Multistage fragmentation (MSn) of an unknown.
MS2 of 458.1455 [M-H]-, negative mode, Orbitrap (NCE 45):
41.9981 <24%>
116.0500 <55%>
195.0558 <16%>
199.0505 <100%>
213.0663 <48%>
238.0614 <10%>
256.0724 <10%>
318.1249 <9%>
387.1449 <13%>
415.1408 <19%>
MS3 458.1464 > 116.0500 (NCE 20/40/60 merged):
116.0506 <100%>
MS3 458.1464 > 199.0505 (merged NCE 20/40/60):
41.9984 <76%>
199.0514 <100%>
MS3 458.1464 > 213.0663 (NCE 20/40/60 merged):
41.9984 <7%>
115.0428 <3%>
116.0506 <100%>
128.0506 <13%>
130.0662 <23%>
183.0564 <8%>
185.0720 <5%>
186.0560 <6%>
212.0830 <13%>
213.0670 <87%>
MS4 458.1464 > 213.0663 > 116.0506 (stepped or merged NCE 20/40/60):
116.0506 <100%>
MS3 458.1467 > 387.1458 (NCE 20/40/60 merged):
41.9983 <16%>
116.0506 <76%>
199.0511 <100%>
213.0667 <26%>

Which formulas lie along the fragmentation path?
C24H20N5O5- -(C16H14N4O5)-> C8H6N-
C24H20N5O5- -(C13H13N3O3)-> C11H7N2O2-
C24H20N5O5- -(C12H11N3O3)-> C12H9N2O2- -(C4H3NO2)-> C8H6N-
C24H20N5O5- -(C2HNO2)-> C22H19N4O3-
Formula: C24H21N5O5
Smiles: CC1(c2cccc(CNC(=O)CN3C(=O)Cn4c(cc5ccccc54)C3=O)c2)NC(=O)NC1=O
